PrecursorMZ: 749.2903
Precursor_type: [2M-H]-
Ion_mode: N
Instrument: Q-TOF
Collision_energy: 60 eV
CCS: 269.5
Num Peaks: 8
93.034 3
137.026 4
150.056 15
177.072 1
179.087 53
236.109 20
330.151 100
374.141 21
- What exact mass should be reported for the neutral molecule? 375.1482
- Empirical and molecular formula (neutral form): C20H22FNO5
- SMILES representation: Cc1oc(CN(C)C(=O)C2(c3ccc(F)cc3)CCOCC2)cc1C(=O)O
